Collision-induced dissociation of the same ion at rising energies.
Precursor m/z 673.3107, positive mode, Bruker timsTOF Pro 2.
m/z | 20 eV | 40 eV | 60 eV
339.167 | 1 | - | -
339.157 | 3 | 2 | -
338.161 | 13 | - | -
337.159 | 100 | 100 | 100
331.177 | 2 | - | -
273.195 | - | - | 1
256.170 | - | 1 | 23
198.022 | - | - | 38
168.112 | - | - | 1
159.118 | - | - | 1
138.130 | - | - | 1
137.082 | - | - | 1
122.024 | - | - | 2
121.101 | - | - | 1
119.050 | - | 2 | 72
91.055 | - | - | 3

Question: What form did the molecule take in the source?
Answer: [2M+H]+
Question: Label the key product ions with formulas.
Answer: 256.170 C17H22NO+; 198.022 C8H8NO3S+; 119.050 C8H7O+
Question: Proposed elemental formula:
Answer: C17H24N2O3S
Question: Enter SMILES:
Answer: NS(=O)(=O)Cc1cccc(C(=O)N2CCCC2C2CCCC2)c1
